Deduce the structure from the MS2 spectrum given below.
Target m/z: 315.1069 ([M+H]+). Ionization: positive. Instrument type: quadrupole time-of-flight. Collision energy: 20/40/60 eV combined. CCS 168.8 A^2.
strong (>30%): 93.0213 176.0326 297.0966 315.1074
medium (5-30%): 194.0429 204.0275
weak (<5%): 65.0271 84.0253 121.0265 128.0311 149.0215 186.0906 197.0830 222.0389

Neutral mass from [M+H]+: 315.1069 - 1.0073 = 314.0996 Da.
Formula: C13H13F3N4O2, +1.8 ppm, RDBE 8 (one of 54 candidates at 10 ppm).
Reading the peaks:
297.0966 C13H12F3N4O+, loss of water (H2O)
204.0275 C8H5F3NO2+, loss of C5H9N3
176.0326 C7H5F3NO+, loss of C6H9N3O
128.0311 C6H4F2N+, loss of C7H10FN3O2
Identified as c1c(CC)n[nH]c1NC(=O)c1cccc(OCC(F)(F)F)n1 (molecular formula C13H13F3N4O2).
